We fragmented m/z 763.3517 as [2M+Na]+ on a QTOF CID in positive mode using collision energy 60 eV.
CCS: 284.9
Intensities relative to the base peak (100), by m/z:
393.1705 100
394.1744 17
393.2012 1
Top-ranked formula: C20H23FN4O2.
